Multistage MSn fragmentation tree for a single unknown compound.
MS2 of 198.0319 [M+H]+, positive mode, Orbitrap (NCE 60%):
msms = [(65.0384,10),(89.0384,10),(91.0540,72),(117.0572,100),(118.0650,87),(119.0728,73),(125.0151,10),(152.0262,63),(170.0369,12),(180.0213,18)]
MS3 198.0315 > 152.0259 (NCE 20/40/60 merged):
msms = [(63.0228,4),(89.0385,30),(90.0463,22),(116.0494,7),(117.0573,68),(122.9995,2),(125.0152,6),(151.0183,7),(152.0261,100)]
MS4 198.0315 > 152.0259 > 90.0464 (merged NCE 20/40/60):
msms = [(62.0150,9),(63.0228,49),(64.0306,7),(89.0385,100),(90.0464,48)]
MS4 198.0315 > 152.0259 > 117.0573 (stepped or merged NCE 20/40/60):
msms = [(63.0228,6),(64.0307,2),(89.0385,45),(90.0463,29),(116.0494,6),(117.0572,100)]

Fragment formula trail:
C9H9ClNO2+ -(CH2O2)-> C8H7ClN+ -(CHClN)-> C7H6+
C9H9ClNO2+ -(CH2O2)-> C8H7ClN+ -(Cl)-> C8H7N+
1. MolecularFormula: C9H8ClNO2
2. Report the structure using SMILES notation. O=C(O)c1cc2c(cc1Cl)NCC2
